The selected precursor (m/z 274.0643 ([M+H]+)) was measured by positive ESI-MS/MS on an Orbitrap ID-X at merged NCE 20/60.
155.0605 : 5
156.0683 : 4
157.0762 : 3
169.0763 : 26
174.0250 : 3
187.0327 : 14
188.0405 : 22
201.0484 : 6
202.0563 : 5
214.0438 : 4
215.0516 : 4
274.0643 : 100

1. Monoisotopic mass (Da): 273.0572
2. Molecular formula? C13H11N3O2S
3. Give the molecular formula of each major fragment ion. 214.0438 C11H8N3S+
4. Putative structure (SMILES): Cc1ncsc1-c1nc2ccccc2n1CC(=O)O
